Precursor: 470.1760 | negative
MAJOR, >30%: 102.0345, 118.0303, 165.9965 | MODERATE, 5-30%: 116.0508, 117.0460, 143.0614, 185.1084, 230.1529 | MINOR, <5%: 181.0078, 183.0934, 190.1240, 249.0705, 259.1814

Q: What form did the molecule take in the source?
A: [M+HCOO]-
Q: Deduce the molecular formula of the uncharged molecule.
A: C23H27N3O3S
Q: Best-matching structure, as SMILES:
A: CC(CCc1ccccc1)NC(=O)C1CCN(S(=O)(=O)c2ccc(C#N)cc2)CC1
Q: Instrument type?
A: Bruker timsTOF Pro 2
Q: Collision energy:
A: 60 eV
Q: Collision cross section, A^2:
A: 209.6
